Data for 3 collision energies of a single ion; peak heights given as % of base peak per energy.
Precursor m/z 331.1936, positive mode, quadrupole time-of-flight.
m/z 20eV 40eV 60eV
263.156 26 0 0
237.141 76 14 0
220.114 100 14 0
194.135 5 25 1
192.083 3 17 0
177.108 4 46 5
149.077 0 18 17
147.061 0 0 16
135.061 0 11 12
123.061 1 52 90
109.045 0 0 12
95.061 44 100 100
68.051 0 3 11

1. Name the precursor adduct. [M+H]+
2. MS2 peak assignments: 263.156 C15H20FN2O+; 237.141 C13H18FN2O+; 220.114 C13H15FNO+; 194.135 C12H17FN+; 192.083 C11H11FNO+; 177.108 C12H14F+; 149.077 C10H10F+; 147.061 C10H8F+
3. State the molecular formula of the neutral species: C18H23FN4O
4. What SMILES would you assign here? Cc1cc(F)ccc1C1CCN(C(=O)NC(C)c2cn[nH]c2)CC1
